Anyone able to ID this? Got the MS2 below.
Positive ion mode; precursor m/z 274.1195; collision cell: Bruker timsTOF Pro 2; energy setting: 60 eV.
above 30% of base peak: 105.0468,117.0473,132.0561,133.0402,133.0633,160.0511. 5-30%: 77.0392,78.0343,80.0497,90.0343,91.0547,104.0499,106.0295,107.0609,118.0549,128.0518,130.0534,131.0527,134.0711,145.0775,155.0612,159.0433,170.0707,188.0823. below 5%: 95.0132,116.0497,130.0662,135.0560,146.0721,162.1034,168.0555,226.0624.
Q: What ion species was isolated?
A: [M+H]+
Q: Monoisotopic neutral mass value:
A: 273.1113
Q: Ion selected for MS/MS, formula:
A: C14H16N3O3+
Q: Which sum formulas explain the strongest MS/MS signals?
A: 188.0823 C10H10N3O+, 170.0707 C10H8N3+, 160.0511 C8H6N3O+, 134.0711 C7H8N3+, 132.0561 C7H6N3+, 118.0549 C7H6N2+, 117.0473 C7H5N2+, 78.0343 C5H4N+
Q: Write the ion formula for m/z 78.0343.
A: C5H4N+
Q: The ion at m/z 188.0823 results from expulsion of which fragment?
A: C4H6O2
Q: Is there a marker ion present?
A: 77.0392 = phenyl
Q: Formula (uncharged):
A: C14H15N3O3
Q: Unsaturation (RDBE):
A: 9
Q: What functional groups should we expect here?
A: carboxylic acid; amide; benzene ring; pyrazole
Q: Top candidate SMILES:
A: CCn1ncc2ccc(NC(=O)C3(C(=O)O)CC3)cc21
